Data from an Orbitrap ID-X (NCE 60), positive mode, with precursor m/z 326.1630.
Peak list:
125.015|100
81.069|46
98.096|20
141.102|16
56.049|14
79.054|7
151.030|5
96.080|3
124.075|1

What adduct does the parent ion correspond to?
[M+H]+
Empirical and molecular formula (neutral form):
C16H24ClN3O2
Structural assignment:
NC1CCCC1CNC(=O)NCC(CO)c1ccc(Cl)cc1
